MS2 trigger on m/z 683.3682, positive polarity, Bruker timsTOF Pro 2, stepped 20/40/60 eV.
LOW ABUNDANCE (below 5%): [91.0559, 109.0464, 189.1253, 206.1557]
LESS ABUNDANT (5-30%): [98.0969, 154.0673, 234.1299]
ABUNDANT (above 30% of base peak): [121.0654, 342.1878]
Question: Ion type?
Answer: [2M+H]+
Question: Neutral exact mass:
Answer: 341.1791
Question: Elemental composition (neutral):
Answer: C21H24FNO2
Question: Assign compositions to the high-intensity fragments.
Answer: 98.0969 C6H12N+
Question: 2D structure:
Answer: O(C)c1ccccc1C1(CNC(=O)Cc2ccc(F)cc2)CCCC1
Question: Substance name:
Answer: 2-(4-fluorophenyl)-N-{[1-(2-methoxyphenyl)cyclopentyl]methyl}acetamide
